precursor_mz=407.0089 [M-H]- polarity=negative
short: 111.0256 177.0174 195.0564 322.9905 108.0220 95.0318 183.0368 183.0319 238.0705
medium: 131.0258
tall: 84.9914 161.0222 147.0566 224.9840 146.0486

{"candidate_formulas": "C15H12ClF3N2O4S (+0.8 ppm), C19H9F4O4P (-3.1 ppm), C15H5FN10S2 (+9.2 ppm); 291 CHNOPSFCl formulas within 10 ppm", "formula": "C15H12ClF3N2O4S", "fragments": "161.0222 C7H4F3O-, 147.0566 C8H7N2O-, 84.9914 CF3O-", "smiles": "CC(=O)Nc1ccc(NS(=O)(=O)c2ccc(OC(F)(F)F)cc2)cc1Cl", "name": "N-{2-chloro-4-[4-(trifluoromethoxy)benzenesulfonamido]phenyl}acetamide", "instrument": "Bruker timsTOF Pro 2", "collision_energy": "60 eV", "ccs": "186.6"}
